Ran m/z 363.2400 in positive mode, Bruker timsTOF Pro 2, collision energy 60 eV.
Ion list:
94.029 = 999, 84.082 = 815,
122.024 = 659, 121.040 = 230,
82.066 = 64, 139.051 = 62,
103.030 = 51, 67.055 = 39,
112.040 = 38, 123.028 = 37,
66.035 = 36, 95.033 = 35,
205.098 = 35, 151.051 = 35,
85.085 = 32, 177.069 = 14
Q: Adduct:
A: [M+H]+
Q: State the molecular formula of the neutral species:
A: C19H30N4O3
Q: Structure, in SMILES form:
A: CC(C)Oc1cccc(C(=O)NC2CCN(C(=O)NC(C)(C)C)CC2)n1
